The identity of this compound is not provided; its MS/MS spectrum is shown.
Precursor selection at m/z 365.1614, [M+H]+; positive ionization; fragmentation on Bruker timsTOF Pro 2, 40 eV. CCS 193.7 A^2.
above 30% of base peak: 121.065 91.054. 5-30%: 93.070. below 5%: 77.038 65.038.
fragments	121.065 C8H9O+; 93.070 C7H9+; 91.054 C7H7+
diagnostic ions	91.054 = benzyl/tropylium
formula	C20H20N4O3
rdbe	13
groups	amide, lactam, methoxy, benzene ring, piperazine, imidazole
smiles	COc1ccccc1Cn1cnc2cc(C(=O)N3CCNC(=O)C3)ccc21
